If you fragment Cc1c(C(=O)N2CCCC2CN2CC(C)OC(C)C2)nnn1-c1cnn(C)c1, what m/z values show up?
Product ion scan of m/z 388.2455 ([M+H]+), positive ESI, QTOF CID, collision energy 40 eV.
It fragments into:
84.082[17] [C5H10N+] / 107.061[5] [C6H7N2+] / 122.072[4] / 128.108[9] [C7H14NO+] / 134.072[9] / 135.056[6] / 137.072[4] [C7H9N2O+] / 162.067[100] [C8H8N3O+] / 164.083[9] [C8H10N3O+] / 190.073[3] [C8H8N5O+] / 190.111[8] [C9H12N5+] / 202.104[6] / 204.113[4] / 216.114[33] / 217.125[7] / 218.129[10] / 245.140[44] [C13H17N4O+] / 273.146[20] [C13H17N6O+]
